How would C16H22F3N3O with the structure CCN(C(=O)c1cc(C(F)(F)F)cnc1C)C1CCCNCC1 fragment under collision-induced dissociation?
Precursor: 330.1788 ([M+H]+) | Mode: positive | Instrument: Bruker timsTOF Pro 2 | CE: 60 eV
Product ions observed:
79.0547; 84 = C6H7+ | 81.0703; 92 = C6H9+ | 98.0970; 999 = C6H12N+ | 113.0200; 51 | 140.0308; 242 = C7H4F2N+ | 160.0374; 540 = C7H5F3N+ | 187.0487; 131 = C8H6F3N2+ | 188.0322; 91 = C8H5F3NO+
Ion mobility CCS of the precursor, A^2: 176.3
